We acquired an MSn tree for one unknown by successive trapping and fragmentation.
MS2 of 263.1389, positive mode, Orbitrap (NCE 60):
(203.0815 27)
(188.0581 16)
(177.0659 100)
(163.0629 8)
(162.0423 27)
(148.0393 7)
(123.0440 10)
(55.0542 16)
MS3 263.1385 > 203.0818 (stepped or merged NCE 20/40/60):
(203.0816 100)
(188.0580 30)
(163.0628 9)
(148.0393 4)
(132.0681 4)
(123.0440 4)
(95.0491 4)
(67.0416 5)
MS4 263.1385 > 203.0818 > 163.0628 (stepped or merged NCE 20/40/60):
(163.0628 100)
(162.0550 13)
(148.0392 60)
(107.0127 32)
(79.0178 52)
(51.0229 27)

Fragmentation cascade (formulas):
C14H19N2O3+ -(C3H8O)-> C11H11N2O2+ -(C2H2N)-> C9H9NO2+
1. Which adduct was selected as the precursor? [M+H]+
2. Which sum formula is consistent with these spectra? C14H18N2O3
3. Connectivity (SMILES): COc1ccc2oc(N3CCC(OC)CC3)nc2c1
